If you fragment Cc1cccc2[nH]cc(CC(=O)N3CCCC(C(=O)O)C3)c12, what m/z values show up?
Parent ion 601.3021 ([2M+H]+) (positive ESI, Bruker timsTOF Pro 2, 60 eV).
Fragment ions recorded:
INTENSE: m/z 144.0811 [C10H10N+],130.0867 [C6H12NO2+]
MODERATE: m/z 301.1560 [C17H21N2O3+],172.0757 [C11H10NO+],112.0765 [C6H10NO+]
FAINT: m/z 128.0709 [C6H10NO2+],184.0765 [C12H10NO+],190.0852,158.0975
CCS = 224.5
